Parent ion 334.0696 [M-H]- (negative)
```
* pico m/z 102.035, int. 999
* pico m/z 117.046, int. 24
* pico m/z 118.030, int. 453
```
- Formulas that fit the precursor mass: C17H12F3NO3 (-0.2 ppm), C9H16F3N3O5S (+1.8 ppm), C15H17N3O2S2 (+2.0 ppm), C14H19ClFNO3S (+3.2 ppm), C8H17F3N5O2PS (-7.1 ppm); 86 CHNOPSFCl formulas within 10 ppm
- What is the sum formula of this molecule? C15H17N3O2S2
- Fragmentation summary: 102.035 C7H4N-
- Structure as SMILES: CN(C)C(CNS(=O)(=O)c1ccc(C#N)cc1)c1cccs1
- Which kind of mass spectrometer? Bruker timsTOF Pro 2
- Energy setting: 60 eV
- Collision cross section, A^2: 178.1
